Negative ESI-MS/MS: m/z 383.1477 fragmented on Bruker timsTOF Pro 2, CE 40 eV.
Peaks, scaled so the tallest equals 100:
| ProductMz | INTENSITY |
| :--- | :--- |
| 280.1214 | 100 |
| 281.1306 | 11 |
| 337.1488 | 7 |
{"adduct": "[M+HCOO]-", "neutral_mass": "338.1510", "precursor_ion": "C17H24ClN4O4-", "fragments": "280.1214 C14H19ClN3O-", "formula": "C16H23ClN4O2", "rdbe": "7", "groups": "amide, primary amine, tertiary amine, benzene ring, piperidine, aryl chloride", "smiles": "NCC(=O)NCC(=O)NC1CCN(Cc2ccc(Cl)cc2)CC1"}
